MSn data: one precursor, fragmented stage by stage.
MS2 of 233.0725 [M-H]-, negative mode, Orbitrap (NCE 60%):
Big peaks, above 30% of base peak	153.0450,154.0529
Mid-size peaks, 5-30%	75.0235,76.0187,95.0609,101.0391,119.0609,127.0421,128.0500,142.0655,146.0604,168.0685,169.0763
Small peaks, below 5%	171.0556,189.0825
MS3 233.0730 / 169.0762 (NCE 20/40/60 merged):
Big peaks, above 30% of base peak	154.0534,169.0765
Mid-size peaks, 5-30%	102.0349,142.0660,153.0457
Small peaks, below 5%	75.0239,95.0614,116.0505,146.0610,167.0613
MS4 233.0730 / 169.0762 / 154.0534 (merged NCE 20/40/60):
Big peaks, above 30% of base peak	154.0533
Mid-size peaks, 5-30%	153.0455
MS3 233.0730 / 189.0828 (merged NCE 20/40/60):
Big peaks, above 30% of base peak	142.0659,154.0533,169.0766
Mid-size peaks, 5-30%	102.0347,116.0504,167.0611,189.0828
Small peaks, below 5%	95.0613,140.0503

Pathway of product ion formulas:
C12H10FN2O2-, minus CHFO2 gives C11H9N2-, minus CH3 gives C10H6N2-
C12H10FN2O2-, minus CO2 gives C11H10FN2-
Formula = C12H11FN2O2
Smiles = Cc1cc(C)n(-c2ccc(C(=O)O)cc2F)n1
